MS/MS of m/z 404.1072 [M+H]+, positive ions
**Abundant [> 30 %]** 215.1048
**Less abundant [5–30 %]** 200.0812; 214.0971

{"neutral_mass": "403.1002", "formula": "C19H18FN3O4S", "fragments": "214.0971 C12H12N3O+; 200.0812 C11H10N3O+", "smiles": "COc1ccc(-c2ccc(C)c(NS(=O)(=O)c3ccc(OC)c(F)c3)c2)nn1", "instrument": "Orbitrap ID-X", "collision_energy": "NCE 45%"}
